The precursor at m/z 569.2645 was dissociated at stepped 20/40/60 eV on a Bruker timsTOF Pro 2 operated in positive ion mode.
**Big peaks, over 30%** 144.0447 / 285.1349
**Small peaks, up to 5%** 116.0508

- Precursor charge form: [2M+H]+
- Deduce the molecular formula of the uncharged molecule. C15H16N4O2
- Which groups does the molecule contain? amide, nitrile, urea, benzene ring, piperazine
- Best-matching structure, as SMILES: N#CCc1ccccc1C(=O)N1CCN2C(=O)NCC2C1
